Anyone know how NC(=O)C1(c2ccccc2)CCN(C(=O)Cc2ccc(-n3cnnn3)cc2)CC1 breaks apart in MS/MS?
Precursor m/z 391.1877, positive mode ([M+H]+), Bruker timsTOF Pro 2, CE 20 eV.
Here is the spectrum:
**S (> 30 %)** 318.161
**M (5–30 %)** 159.056 / 160.112
**W (≤ 5 %)** 131.061 / 143.086 / 188.108 / 205.134 / 363.182
Ion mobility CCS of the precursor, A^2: 200.9
